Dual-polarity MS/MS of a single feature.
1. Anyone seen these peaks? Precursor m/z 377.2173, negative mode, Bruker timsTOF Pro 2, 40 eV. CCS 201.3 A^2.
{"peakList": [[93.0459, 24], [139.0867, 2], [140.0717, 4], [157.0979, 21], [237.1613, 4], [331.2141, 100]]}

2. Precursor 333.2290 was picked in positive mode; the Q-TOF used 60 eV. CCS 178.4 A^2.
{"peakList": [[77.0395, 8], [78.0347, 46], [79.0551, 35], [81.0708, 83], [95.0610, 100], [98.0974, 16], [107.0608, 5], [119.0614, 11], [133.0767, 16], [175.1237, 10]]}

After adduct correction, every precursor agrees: 332.2191 from 377.2173 as [M+HCOO]-; 332.2217 from 333.2290 as [M+H]+.
Suggest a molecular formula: C18H28N4O2. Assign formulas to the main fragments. from the [M+H]+ precursor, 133.0767 C8H9N2+, 95.0610 C5H7N2+, 81.0708 C6H9+, 79.0551 C6H7+, 78.0347 C5H4N+. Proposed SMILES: CC(C)(C)C(=O)NCC(=O)NC1CCC(Nc2ccccn2)CC1.
